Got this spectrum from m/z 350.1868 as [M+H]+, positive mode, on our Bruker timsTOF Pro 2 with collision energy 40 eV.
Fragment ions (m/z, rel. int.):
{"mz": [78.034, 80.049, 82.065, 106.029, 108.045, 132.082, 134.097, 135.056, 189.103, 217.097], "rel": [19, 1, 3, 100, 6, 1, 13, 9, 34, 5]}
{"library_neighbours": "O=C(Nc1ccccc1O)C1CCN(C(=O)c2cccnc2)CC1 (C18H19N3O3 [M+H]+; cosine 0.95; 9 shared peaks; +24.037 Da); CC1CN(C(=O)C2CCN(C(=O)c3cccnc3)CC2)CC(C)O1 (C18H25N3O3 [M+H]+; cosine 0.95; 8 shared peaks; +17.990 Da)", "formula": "C21H23N3O2", "smiles": "CC1Cc2ccccc2N1C(=O)C1CCN(C(=O)c2cccnc2)CC1"}
